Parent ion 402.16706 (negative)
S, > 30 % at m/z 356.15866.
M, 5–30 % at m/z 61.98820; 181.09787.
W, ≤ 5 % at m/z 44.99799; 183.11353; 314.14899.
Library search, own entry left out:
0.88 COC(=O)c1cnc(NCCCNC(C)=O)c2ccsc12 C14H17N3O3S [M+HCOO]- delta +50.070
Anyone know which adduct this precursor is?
[M+HCOO]-
Give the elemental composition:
C19H23N3O4
Elemental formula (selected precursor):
C20H24N3O6-
Groups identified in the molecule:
amide, lactam, alcohol, benzene ring, piperazine, pyrrolidine
Q: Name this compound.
Protubonine A
Annotation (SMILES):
CC(=O)N1c2ccccc2C2(O)CC3C(=O)NC(CC(C)C)C(=O)N3C12
MS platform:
Orbitrap ID-X
CE:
20% (normalized)
